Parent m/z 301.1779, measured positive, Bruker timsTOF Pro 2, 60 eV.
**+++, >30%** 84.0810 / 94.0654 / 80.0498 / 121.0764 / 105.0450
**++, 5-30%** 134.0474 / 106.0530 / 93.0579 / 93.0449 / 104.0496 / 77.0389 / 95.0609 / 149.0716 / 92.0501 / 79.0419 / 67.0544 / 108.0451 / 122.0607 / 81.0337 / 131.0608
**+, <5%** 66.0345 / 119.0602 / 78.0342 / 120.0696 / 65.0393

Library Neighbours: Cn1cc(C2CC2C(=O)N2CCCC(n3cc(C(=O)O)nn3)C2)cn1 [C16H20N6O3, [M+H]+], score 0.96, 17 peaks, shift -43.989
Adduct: [M+H]+
Formula: C15H20N6O
Fragments: 121.0764 C7H9N2+, 105.0450 C6H5N2+, 94.0654 C6H8N+, 84.0810 C5H10N+, 80.0498 C5H6N+
Diagnostic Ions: 84.0810 = tetrahydropyridinium (piperidine type)
Smiles: O=C(C1CC1c1cnn(C)c1)N1CCCC(n2ccnn2)C1
Name: rac-1-[(1R,2R)-2-(1-methyl-1H-pyrazol-4-yl)cyclopropanecarbonyl]-3-(1H-1,2,3-triazol-1-yl)piperidine
